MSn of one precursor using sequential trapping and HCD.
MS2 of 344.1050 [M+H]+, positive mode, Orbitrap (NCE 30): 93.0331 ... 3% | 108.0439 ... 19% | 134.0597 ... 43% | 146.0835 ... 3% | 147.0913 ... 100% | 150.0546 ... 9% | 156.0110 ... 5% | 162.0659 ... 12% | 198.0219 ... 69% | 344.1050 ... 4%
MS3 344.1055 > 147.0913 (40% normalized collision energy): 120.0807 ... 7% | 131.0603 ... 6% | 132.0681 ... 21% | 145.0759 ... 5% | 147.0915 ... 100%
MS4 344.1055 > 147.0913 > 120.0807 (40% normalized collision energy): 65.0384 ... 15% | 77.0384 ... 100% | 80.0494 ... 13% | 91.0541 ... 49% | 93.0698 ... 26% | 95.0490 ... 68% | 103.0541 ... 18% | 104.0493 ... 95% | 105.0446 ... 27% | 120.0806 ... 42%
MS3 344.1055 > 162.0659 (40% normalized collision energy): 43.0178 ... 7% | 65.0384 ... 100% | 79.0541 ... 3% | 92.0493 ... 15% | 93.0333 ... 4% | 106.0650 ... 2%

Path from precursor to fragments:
C17H18N3O3S+ -(C8H7NO3S)-> C9H11N2+ -(CHN)-> C8H10N+
Elemental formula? C17H17N3O3S. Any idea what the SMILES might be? CC(=O)Nc1ccc(S(=O)(=O)n2cnc3cc(C)c(C)cc32)cc1.
